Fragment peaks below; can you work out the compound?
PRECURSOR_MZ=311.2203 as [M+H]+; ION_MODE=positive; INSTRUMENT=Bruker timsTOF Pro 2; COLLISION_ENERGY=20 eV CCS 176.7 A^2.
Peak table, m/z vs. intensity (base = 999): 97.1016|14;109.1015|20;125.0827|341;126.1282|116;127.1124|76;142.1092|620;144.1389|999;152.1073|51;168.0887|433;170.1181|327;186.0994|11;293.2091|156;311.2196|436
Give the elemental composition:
C14H26N6O2
Putative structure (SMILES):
CCCC1(CO)CCCN1C(=O)NCc1nnc(N(C)C)[nH]1
